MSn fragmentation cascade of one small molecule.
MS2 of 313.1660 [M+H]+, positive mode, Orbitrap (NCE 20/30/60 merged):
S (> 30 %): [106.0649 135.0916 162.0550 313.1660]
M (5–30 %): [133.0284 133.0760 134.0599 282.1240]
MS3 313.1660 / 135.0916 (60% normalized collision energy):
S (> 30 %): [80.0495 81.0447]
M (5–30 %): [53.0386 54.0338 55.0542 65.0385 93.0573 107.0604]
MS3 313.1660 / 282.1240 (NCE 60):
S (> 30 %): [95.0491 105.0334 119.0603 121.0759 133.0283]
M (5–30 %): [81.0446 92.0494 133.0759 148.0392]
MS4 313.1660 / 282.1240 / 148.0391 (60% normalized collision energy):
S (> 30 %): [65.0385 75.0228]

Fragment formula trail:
C17H21N4O2+, minus C9H10N2O2 gives C8H11N2+
C17H21N4O2+, minus CH5N gives C16H16N3O2+, minus C8H10N2 gives C8H6NO2+
{"formula": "C17H20N4O2", "smiles": "CNC(=O)c1cccc(C(=O)N2CCCCC2c2ccn[nH]2)c1"}
